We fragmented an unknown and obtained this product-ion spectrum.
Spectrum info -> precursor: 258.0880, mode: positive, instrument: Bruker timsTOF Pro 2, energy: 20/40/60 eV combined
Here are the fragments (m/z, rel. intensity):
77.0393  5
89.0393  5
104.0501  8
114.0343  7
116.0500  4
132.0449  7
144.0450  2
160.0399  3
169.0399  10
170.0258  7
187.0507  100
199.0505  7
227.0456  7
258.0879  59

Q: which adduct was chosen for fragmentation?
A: [M+H]+
Q: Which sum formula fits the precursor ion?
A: C13H12N3O3+
Q: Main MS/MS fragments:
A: 227.0456 C12H7N2O3+, 199.0505 C11H7N2O2+, 187.0507 C10H7N2O2+, 170.0258 C10H4NO2+, 169.0399 C10H5N2O+
Q: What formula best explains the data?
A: C13H11N3O3
Q: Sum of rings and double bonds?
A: 10
Q: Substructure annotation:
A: amide, benzene ring, furan, pyrimidine
Q: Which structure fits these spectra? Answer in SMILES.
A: CNC(=O)Cn1cnc2c(oc3ccccc32)c1=O
Q: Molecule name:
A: N-methyl-2-{6-oxo-8-oxa-3,5-diazatricyclo[7.4.0.0,2,7]trideca-1(9),2(7),3,10,12-pentaen-5-yl}acetamide
